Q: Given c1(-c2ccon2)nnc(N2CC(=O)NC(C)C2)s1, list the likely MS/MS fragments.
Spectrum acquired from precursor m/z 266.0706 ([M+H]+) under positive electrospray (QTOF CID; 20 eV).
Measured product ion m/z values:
>30%: 209.0504,238.0764,266.0713 | 5-30%: 169.0189 | <5%: 70.0663,181.0189,209.0142
CCS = 157.2
